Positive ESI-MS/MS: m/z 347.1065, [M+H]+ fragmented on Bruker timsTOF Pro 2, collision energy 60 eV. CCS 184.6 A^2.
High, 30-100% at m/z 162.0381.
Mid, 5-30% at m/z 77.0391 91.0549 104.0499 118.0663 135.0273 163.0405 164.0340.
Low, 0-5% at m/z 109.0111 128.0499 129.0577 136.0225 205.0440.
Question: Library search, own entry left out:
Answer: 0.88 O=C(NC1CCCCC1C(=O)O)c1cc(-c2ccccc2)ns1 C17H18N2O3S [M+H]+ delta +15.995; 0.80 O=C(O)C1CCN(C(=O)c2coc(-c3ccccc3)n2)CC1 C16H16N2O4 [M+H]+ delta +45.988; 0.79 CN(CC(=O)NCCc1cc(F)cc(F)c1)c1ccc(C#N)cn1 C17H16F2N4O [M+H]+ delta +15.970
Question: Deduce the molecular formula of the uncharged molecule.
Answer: C17H18N2O4S
Question: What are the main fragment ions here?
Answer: 205.0440 C10H9N2OS+, 162.0381 C9H8NS+, 104.0499 C7H6N+, 91.0549 C7H7+, 77.0391 C6H5+
Question: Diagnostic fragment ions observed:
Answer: 77.0391 = phenyl
Question: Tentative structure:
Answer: C(=O)(NC1(CC(=O)O)CCOCC1)c1cc(-c2ccccc2)ns1
